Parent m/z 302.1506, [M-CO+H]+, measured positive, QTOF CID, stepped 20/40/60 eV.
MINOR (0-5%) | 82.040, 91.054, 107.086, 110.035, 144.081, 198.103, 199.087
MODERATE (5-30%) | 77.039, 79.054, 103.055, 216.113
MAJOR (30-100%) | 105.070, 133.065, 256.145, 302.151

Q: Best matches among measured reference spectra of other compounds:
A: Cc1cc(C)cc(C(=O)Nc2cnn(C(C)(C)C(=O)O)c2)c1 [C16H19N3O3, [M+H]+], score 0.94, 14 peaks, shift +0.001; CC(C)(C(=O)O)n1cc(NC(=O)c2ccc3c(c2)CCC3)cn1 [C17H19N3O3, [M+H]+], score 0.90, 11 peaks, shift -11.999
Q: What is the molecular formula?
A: C17H19N3O4
Q: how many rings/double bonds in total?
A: 10
Q: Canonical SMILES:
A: c1ccc2c(c1)C(C(=O)O)N(C(=O)c1cnn(C(C)C)c1)CCO2
